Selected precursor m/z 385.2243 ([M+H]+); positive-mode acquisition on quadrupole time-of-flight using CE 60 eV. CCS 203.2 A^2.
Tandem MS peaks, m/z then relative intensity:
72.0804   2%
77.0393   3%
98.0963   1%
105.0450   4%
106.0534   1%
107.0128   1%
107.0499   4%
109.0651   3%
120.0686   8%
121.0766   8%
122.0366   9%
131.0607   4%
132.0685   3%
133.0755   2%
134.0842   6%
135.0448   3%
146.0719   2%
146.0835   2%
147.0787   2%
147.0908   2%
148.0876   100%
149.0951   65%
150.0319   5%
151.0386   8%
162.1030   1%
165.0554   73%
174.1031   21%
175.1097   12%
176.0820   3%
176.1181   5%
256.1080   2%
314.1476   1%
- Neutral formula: C21H28N4O3
- What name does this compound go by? N-{[2-(4-ethylpiperazin-1-yl)pyridin-4-yl]methyl}-2,4-dimethoxybenzamide
- Proposed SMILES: COc1cc(OC)ccc1C(=O)NCc1ccnc(N2CCN(CC)CC2)c1
